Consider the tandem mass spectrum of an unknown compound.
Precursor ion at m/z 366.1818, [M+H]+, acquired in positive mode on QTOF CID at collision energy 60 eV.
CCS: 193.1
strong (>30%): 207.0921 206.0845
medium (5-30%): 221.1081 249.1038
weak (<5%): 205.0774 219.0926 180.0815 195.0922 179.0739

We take [M+H]+, so the intact neutral weighs 366.1818 - 1.0073 = 365.1745 Da.
Mass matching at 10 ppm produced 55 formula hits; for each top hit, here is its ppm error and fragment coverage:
C21H23N3O3 +1.6 ppm, 100%
C19H28NO4P -2.9 ppm, 97%
C20H28ClNO3 -3.4 ppm, 97%
C19H20FN7 -5.2 ppm, 100%
C21H26ClF2N +6.4 ppm, 92%
Candidates C21H23N3O3 and C19H20FN7 explain the spectrum equally; C21H23N3O3 is correct (+1.6 ppm, RDBE 12).
Sub-formulas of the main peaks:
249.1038 C16H13N2O+, loss of C5H11NO2
221.1081 C15H13N2+, loss of C6H11NO3
219.0926 C15H11N2+, loss of C6H13NO3
207.0921 C14H11N2+, loss of C7H13NO3
206.0845 C14H10N2+, loss of C7H14NO3
205.0774 C14H9N2+, loss of C7H15NO3
Product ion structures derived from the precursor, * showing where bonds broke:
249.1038 *C(=O)CCc1nc2ccccc2n1-c1ccccc1
221.1081 *CCc1nc2ccccc2n1-c1ccccc1
219.0926 *CCc1nc2ccccc2n1-c1ccccc1
207.0921 *Cc1nc2ccccc2n1-c1ccccc1
Compound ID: N-[3-(hydroxymethyl)oxolan-3-yl]-3-(1-phenyl-1H-1,3-benzodiazol-2-yl)propanamide; molecular formula C21H23N3O3; SMILES O=C(CCc1nc2ccccc2n1-c1ccccc1)NC1(CO)CCOC1
